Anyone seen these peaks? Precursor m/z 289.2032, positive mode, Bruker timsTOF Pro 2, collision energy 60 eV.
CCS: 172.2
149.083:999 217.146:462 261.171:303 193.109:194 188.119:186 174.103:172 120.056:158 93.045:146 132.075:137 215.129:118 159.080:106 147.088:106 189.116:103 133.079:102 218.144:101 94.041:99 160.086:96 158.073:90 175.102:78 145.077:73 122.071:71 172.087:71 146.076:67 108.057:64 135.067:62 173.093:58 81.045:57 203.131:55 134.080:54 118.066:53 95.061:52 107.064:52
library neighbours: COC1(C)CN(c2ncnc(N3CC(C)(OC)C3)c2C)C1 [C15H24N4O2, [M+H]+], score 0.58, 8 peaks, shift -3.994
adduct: [M+H]+
formula: C16H24N4O
neutral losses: C2H4 (ethylene) to 261.171
groups: piperidine, morpholine, pyrimidine
smiles: c1cc(N2CCC3(CCC3)CC2)nc(N2CCOCC2)n1
